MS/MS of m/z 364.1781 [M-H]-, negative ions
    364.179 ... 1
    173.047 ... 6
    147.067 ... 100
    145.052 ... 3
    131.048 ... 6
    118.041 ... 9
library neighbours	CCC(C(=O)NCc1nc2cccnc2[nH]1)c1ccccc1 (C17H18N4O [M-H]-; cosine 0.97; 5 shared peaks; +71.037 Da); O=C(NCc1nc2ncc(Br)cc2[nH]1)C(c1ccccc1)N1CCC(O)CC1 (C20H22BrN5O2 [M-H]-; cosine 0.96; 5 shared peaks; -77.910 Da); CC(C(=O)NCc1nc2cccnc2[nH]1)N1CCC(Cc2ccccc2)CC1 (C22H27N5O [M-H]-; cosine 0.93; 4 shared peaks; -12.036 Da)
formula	C20H23N5O2
smiles	N1(C(C(=O)NCc2nc3cccnc3[nH]2)c2ccccc2)CCC(O)CC1
instrument	Bruker timsTOF Pro 2
collision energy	40 eV
ccs	190.2
